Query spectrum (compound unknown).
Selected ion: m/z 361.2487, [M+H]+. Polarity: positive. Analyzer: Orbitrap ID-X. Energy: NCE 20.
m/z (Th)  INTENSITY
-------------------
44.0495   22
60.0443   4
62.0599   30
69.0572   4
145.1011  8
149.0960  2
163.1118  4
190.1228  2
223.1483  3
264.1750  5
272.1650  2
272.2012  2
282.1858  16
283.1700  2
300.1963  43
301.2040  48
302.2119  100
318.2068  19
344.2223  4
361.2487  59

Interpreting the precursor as [M+H]+ gives M = 361.2487 - 1.0073, i.e. 360.2414 Da.
Filtering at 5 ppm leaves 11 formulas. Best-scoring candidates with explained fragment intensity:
C21H32N2O3 +0.4 ppm, 92%
C14H32N8OS -1.5 ppm, 87%
C15H33N6O2P +3.2 ppm, 91%
C14H29FN8O2 +4.6 ppm, 88%
Of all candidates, C21H32N2O3 explains the product ions best (+0.4 ppm, RDBE 7).
Formulas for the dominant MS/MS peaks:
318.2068 C19H28NO3+, loss of C2H5N
302.2119 C19H28NO2+, loss of C2H5NO
301.2040 C19H27NO2+, loss of C2H6NO
300.1963 C19H26NO2+, loss of C2H7NO
282.1858 C19H24NO+, loss of C2H9NO2
163.1118 C11H15O+, loss of C10H18N2O2
145.1011 C11H13+, loss of C10H20N2O3
62.0599 C2H8NO+, loss of C19H25NO2
44.0495 C2H6N+, loss of C19H27NO3
Matched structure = Istaroxime, C21H32N2O3, CC12CCC3C(CC(=O)C4CC(=NOCCN)CCC43C)C1CCC2=O
Assign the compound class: Steroids and steroid derivatives / Androstane steroids
